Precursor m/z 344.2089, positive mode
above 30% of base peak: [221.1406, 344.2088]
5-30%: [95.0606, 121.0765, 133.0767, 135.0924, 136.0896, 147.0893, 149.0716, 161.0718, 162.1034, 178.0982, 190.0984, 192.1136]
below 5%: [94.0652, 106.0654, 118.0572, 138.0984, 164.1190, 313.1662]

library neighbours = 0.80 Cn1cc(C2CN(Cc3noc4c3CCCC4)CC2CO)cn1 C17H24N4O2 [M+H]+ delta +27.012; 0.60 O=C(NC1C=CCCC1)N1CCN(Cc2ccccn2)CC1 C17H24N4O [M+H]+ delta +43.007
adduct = [M+H]+
candidate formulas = C18H25N5O2 (+2.3 ppm), C15H31F2NO3S (+6.9 ppm), C15H26F5N3 (-8.9 ppm), C11H30N5O5P (+9.2 ppm); 28 CHNOPSFCl formulas within 10 ppm
formula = C18H25N5O2
smiles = CNC(=O)C1CN(Cc2noc3c2CCCC3)CC1c1cnn(C)c1
instrument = Bruker timsTOF Pro 2
collision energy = 20/40/60 eV combined
ccs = 188.4
